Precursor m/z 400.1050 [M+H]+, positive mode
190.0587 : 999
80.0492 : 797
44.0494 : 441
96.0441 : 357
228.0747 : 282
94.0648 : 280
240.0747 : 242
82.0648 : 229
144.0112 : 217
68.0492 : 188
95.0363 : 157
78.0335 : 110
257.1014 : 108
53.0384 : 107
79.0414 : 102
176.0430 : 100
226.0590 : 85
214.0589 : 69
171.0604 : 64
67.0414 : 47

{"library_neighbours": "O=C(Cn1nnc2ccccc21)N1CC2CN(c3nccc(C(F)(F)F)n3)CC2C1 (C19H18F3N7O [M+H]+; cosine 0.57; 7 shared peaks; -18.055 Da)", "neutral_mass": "399.0977", "candidate_formulas": "C16H16F3N5O2S (+0.1 ppm), C15H23F2NO5S2 (-2.1 ppm), C11H17ClF3N9S (+2.3 ppm), C19H18FN5S2 (-2.6 ppm); 81 CHNOPSFCl formulas within 5 ppm", "formula": "C16H16F3N5O2S", "fragments": "228.0747 C10H9F3N3+; 190.0587 C7H7F3N3+; 94.0648 C6H8N+; 80.0492 C5H6N+; 44.0494 C2H6N+", "smiles": "O=S(=O)(c1cccnc1)N1CC2CN(c3nccc(C(F)(F)F)n3)CC2C1", "instrument": "Orbitrap ID-X", "collision_energy": "NCE 60%"}
